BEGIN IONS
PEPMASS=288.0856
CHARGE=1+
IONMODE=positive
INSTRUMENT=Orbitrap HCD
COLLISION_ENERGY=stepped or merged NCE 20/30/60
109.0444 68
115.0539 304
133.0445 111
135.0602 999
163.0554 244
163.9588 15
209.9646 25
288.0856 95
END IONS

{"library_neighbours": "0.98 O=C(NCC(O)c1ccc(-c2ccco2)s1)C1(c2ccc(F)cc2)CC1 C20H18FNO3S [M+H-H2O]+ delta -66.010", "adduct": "[M+H-H2O]+", "formula": "C16H16FNO2S", "diagnostic_ions": "109.0444 = fluorobenzyl", "groups": "amide, alcohol, benzene ring, thiophene, aryl fluoride", "smiles": "c1ccc(C(O)CNC(=O)C2(c3ccc(F)cc3)CC2)s1"}
